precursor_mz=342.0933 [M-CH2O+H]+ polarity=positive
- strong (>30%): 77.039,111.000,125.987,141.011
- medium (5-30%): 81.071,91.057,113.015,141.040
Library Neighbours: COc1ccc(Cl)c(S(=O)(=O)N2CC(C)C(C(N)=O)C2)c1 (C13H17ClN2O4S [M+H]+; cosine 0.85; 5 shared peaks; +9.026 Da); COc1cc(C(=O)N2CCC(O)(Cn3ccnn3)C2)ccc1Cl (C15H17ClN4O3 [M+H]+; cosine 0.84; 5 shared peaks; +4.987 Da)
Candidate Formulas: C17H22ClNO4S (+2.1 ppm), C10H16F3N7O3S (-5.8 ppm), C20H18FNO3S (-6.9 ppm), C13H18ClN7O2S (+9.3 ppm); 121 CHNOPSFCl formulas within 10 ppm
Formula: C17H22ClNO4S
Diagnostic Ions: 77.039 = phenyl
Smiles: COc1ccc(Cl)c(S(=O)(=O)N2CC3(CCOCC3)C2C2CC2)c1
Instrument: Bruker timsTOF Pro 2
Collision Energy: 60 eV
Ccs: 171.4
